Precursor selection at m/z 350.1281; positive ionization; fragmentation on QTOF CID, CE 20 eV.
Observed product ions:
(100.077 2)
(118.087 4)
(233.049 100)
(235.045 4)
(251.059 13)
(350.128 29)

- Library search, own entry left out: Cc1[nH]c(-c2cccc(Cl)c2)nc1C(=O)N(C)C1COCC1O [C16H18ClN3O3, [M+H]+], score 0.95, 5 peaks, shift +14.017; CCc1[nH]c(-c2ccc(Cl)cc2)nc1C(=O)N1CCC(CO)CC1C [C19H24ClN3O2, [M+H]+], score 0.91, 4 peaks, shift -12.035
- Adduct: [M+H]+
- Which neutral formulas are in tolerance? C17H20ClN3O3 (+4.3 ppm), C13H24ClF3NO2P (+6.6 ppm), C22H20ClNO (-7.2 ppm); 76 CHNOPSFCl formulas within 10 ppm
- Give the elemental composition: C17H20ClN3O3
- Which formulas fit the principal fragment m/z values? 233.049 C12H10ClN2O+, 118.087 C5H12NO2+
- Which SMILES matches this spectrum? CCc1[nH]c(-c2ccc(Cl)cc2)nc1C(=O)N(C)C1COCC1O
